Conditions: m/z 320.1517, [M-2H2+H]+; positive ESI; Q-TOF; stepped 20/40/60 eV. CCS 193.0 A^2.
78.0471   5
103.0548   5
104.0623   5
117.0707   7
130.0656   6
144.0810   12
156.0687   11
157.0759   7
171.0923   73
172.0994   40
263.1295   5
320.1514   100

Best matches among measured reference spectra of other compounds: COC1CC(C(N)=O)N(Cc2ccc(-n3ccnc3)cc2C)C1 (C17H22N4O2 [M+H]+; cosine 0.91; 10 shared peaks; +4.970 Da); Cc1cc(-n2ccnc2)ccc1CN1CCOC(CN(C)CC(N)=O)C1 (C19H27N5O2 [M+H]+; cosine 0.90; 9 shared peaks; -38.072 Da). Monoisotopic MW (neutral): 323.1746. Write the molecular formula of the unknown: C18H21N5O. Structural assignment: Cc1noc(C2CCN(Cc3ccc(-n4ccnc4)cc3C)C2)n1. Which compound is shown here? 5-(1-{[4-(1H-imidazol-1-yl)-2-methylphenyl]methyl}pyrrolidin-3-yl)-3-methyl-1,2,4-oxadiazole.
